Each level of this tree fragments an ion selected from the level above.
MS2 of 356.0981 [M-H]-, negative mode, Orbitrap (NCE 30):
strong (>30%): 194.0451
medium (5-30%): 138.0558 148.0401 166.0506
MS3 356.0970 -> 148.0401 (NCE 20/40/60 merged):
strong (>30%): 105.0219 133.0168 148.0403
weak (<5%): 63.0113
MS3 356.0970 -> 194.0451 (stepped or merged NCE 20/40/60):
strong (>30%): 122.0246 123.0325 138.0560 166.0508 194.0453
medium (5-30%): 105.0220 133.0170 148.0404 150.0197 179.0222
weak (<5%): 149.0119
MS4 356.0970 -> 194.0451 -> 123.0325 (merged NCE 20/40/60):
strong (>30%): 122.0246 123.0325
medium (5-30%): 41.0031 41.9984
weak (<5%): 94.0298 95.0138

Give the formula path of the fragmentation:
C15H18NO9- -(C7H12O7)-> C8H6NO2-
C15H18NO9- -(C6H10O5)-> C9H8NO4- -(C3H3O2)-> C6H5NO2-
formula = C15H19NO9
class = Organooxygen compounds / Carbohydrates and carbohydrate conjugates
smiles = COc1ccc2c(c1)OC(OC1OC(CO)C(O)C(O)C1O)C(=O)N2
name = (2S,3R,4S,5S,6R)-2-[[(2R)-3-hydroxy-7-methoxy-2H-1,4-benzoxazin-2-yl]oxy]-6-(hydroxymethyl)oxane-3,4,5-triol
